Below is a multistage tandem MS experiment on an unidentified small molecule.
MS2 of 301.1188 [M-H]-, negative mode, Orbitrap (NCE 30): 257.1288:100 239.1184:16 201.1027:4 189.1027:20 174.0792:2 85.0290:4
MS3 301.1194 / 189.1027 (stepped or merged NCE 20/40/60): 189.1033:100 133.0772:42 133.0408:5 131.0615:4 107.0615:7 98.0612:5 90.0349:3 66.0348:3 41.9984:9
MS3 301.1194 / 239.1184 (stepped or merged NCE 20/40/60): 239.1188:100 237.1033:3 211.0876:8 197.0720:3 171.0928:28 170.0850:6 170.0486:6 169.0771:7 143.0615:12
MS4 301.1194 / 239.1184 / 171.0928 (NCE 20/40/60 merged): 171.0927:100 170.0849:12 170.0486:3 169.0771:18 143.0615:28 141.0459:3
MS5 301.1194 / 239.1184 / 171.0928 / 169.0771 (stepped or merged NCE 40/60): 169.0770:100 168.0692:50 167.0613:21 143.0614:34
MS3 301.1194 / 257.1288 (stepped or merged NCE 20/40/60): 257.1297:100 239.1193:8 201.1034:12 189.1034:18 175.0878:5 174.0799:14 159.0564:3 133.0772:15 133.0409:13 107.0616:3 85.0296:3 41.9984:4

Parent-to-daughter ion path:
C16H17N2O4-, minus C5H4O3 gives C11H13N2O-
C16H17N2O4-, minus CH2O3 gives C15H15N2O-, minus C4H4O gives C11H11N2-, minus H2 gives C11H9N2-
C16H17N2O4-, minus CO2 gives C15H17N2O2-
Neutral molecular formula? C16H18N2O4
In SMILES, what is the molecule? O=C1CCCCN1c1cccc(NC(=O)C2(C(=O)O)CC2)c1
